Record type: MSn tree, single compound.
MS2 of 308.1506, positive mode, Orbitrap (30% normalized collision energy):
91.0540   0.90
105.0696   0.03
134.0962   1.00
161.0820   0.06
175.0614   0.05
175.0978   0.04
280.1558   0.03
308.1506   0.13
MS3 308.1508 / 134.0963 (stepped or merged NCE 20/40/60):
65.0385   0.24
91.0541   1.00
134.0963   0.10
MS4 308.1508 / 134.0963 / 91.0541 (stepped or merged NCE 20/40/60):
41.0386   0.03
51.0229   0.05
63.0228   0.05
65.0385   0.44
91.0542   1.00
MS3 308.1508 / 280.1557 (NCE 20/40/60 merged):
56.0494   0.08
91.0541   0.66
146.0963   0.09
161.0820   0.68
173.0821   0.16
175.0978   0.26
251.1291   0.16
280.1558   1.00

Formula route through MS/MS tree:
C17H18N5O+, minus C8H6N4O gives C9H12N+, minus C2H5N gives C7H7+
C17H18N5O+, minus CO gives C16H18N5+
ADDUCT	[M+H]+
FORMULA	C17H17N5O
SMILES	O=C1CN(c2nccn3nccc23)CCN1Cc1ccccc1
